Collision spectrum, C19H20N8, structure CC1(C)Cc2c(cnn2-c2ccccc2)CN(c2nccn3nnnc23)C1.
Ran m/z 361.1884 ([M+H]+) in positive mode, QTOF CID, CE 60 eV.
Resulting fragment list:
over 30%: 77.0388 96.0561 117.0580 127.0548 128.0528 129.0591 130.0657 143.0734 144.0814 147.0672 154.0655 155.0621 156.0686 161.0829 171.0919.
Ion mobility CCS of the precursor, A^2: 185.6
